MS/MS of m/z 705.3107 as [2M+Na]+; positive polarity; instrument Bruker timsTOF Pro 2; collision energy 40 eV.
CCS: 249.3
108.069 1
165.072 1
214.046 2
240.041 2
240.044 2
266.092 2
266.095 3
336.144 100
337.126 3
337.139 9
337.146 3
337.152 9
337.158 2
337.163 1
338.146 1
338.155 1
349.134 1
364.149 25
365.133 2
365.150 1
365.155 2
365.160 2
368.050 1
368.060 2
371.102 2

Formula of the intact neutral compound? C16H19N7O2
Calc. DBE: 11
Which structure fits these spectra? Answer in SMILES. CCc1noc(CN(C)C(=O)C(C)n2nnc(-c3ccccc3)n2)n1
